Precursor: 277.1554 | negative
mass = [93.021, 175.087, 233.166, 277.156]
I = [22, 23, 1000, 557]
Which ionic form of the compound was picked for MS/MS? [M-H]-. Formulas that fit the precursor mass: C15H22N2O3 (-1.3 ppm), C10H23ClN6O (+1.8 ppm), C8H19FN8O2 (+4.2 ppm), C13H21F3N2O (+7.5 ppm); 12 CHNOPSFCl formulas within 10 ppm. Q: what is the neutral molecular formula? C15H22N2O3. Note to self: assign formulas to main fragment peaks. 233.166 C14H21N2O-. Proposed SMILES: CC(C)(C)C1CCN(C(=O)c2c[nH]c(C(=O)O)c2)CC1. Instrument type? Bruker timsTOF Pro 2. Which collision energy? stepped 20/40/60 eV. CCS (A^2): 186.6.
